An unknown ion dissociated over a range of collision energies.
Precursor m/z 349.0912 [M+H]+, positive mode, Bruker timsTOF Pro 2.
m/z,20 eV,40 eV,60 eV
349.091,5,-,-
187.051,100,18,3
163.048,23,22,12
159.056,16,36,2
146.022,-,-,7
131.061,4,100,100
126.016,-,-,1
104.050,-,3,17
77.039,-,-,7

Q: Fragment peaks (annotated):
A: 187.051 C10H7N2O2+; 163.048 C6H6F3N2+
Q: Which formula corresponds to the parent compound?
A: C16H11F3N4O2
Q: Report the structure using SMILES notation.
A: c12ccccc1n(CC(=O)Nc1cc(C(F)(F)F)ccn1)c(=O)cn2
Q: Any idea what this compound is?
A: 2-(2-oxo-1,2-dihydroquinoxalin-1-yl)-N-[4-(trifluoromethyl)pyridin-2-yl]acetamide
